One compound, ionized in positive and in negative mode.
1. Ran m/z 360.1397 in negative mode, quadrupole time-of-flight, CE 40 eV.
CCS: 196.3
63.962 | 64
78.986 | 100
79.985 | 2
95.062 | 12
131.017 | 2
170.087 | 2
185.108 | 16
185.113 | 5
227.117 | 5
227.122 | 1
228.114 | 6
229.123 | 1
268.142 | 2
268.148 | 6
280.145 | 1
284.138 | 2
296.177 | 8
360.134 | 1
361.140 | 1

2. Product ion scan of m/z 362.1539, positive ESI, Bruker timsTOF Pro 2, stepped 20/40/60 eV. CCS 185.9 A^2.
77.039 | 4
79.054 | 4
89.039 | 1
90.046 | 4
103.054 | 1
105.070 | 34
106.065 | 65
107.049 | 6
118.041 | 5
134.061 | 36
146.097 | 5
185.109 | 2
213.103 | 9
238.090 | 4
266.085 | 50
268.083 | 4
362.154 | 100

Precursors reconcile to 361.1470 from 360.1397 as [M-H]-; 361.1466 from 362.1539 as [M+H]+.
{"formula": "C18H23N3O3S", "fragments": "from the [M-H]- precursor, 296.177 C18H22N3O-; 185.108 C12H13N2-; 95.062 C5H7N2-; 78.986 CH3O2S-; 63.962 O2S-", "smiles": "Cc1cc(C)n(Cc2ccc(C(=O)NC3(C)CCS(=O)(=O)C3)cc2)n1", "name": "4-[(3,5-dimethyl-1H-pyrazol-1-yl)methyl]-N-(3-methyl-1,1-dioxo-1lambda6-thiolan-3-yl)benzamide"}
